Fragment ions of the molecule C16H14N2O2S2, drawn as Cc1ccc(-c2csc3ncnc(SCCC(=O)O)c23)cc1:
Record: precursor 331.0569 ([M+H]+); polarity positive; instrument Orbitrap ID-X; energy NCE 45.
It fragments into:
259.036 100 C13H11N2S2+
232.025 23
55.018 16 C3H3O+
257.021 16 C13H9N2S2+
225.049 9 C13H9N2S+
331.058 5 C16H15N2O2S2+
242.010 5 C13H8NS2+
73.028 3 C3H5O2+
